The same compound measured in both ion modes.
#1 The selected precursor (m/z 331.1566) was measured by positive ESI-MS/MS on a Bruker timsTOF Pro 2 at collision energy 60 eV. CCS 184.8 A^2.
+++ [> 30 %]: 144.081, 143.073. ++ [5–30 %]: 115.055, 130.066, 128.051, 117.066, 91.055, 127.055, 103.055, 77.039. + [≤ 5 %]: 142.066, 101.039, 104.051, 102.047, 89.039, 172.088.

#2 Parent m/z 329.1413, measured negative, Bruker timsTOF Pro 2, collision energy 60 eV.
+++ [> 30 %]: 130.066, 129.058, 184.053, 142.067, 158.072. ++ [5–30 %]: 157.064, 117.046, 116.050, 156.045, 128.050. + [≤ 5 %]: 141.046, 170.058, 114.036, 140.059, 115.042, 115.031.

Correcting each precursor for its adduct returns 330.1493 from 331.1566 as [M+H]+; 330.1486 from 329.1413 as [M-H]-.
{"formula": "C20H18N4O", "fragments": "from the [M-H]- precursor, 184.053 C10H6N3O-; 158.072 C9H8N3-; 142.067 C10H8N-; 130.066 C9H8N-; 129.058 C9H7N-", "smiles": "Cc1cc2ccccc2n1CC(=O)Nc1ccc(-c2cc[nH]n2)cc1"}
